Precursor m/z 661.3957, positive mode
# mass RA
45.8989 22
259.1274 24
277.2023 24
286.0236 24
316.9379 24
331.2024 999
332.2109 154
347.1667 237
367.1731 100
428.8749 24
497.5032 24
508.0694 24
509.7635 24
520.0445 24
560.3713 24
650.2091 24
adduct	[2M+H]+
formula	C19H26N2O3
smiles	CN(CC(=O)O)C1CCCN(C(=O)c2ccc3c(c2)CCC3)CC1
instrument	Bruker timsTOF Pro 2
collision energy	20 eV
ccs	244.6
